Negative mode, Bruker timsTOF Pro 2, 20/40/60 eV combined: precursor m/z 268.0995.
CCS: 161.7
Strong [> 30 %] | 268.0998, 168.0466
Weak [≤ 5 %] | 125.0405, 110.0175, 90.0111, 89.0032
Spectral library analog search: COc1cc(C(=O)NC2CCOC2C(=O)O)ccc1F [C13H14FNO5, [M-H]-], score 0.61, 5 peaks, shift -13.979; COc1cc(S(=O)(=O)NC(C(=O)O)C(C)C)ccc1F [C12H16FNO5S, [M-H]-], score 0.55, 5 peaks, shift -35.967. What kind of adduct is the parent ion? [M-H]-. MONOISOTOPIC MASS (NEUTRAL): 269.1063. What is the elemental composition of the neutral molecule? C13H16FNO4. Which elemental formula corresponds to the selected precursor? C13H15FNO4-. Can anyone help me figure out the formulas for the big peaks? 168.0466 C8H7FNO2-; 110.0175 C6H3FO-. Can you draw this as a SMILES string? COc1cc(C(=O)NCC(C)(C)C(=O)O)ccc1F.
